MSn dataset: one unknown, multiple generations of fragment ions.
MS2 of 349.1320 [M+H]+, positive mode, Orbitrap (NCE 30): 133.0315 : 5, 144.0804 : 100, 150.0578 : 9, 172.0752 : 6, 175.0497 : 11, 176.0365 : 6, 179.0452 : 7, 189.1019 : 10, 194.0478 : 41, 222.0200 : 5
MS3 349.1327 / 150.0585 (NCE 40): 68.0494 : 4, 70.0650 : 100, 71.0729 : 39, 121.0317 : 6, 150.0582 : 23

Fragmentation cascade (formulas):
C16H21N4O3S+, minus C11H9N3O gives C5H12NO2S+
Q: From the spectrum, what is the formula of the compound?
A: C16H20N4O3S
Q: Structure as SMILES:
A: Cc1c(CC(=O)N2CCC(S(C)(=O)=O)C2)nnn1-c1ccccc1
